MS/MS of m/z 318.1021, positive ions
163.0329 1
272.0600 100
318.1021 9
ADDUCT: [M+H]+
CANDIDATE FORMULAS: C14H15N5O2S (+0.6 ppm), C14H12F5N3 (-1.0 ppm), C22H11N3 (-1.5 ppm), C8H21Cl2N7S (-2.5 ppm); 27 CHNOPSFCl formulas within 5 ppm
FORMULA: C14H15N5O2S
FRAGMENTS: 272.0600 C12H10N5OS+
NEUTRAL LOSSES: C2H6O (ethanol) to 272.0600
SMILES: CCOC(=O)c1cnn(-c2ncnc3sc(C)c(C)c23)c1N
INSTRUMENT: Orbitrap ID-X
COLLISION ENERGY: 20% (normalized)
